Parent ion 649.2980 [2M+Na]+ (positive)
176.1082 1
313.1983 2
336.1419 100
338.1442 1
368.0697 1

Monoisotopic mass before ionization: 313.1539
Predicted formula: C16H19N5O2
Degree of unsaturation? 10
Putative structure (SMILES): Cc1c[nH]nc1C(=O)Nc1cc(C(N)=O)ccc1N1CCCC1
MS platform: Bruker timsTOF Pro 2
Collision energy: 40 eV
Collision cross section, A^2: 252.4
